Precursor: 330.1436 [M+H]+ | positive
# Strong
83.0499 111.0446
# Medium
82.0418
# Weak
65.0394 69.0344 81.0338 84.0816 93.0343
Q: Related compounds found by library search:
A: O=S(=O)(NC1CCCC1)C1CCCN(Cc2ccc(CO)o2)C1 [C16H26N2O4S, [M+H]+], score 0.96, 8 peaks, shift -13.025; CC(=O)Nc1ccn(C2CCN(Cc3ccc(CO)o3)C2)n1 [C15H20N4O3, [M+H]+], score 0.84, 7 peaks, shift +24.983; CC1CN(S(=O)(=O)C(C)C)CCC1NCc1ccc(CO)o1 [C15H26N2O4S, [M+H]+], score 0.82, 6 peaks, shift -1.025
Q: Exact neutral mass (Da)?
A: 329.1351
Q: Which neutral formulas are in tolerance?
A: C8H18F3N9S (+1.6 ppm), C14H23ClF3NO2 (-1.9 ppm), C15H18F3N3O2 (+3.7 ppm), C13H15N9O2 (+4.4 ppm), C16H24ClNO4 (-9.3 ppm); 48 CHNOPSFCl formulas within 10 ppm
Q: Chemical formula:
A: C15H18F3N3O2
Q: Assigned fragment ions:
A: 111.0446 C6H7O2+; 83.0499 C5H7O+; 69.0344 C4H5O+
Q: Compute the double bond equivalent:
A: 7
Q: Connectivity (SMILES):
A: OCc1ccc(CN2CCC(n3ccc(C(F)(F)F)n3)CC2)o1
Q: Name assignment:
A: [5-({4-[3-(trifluoromethyl)-1H-pyrazol-1-yl]piperidin-1-yl}methyl)furan-2-yl]methanol
Q: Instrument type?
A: Bruker timsTOF Pro 2
Q: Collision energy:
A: 60 eV
